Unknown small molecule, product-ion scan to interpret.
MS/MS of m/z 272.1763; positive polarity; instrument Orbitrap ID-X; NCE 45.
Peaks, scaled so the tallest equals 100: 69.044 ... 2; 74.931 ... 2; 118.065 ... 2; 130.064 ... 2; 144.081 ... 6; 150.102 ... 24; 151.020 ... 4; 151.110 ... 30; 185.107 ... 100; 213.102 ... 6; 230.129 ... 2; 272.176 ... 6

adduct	[M+H]+
formula	C16H21N3O
smiles	c1cccc(-n2nc(C)c(CC(=O)NC(C)C)c2C)c1
